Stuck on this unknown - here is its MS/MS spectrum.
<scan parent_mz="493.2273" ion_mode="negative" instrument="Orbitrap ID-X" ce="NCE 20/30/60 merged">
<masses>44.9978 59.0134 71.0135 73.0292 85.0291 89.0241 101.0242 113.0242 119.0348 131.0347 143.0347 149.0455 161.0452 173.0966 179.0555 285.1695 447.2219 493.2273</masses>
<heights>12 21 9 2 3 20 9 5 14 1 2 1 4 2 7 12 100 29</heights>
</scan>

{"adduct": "[M+HCOO]-", "neutral_mass": "448.2308", "neutral_losses": "CH2O2 (formic acid from the adduct) to 447.2219", "formula": "C21H36O10", "groups": "ketone, alcohol, glycoside", "smiles": "O=C1CC2C(CC(C(C)(C)OC3OC(CO)C(O)C(O)C3O)CCC2(O)CO)C1(C)O", "name": "Atractyloside A", "main_genus": "Atractylodes"}
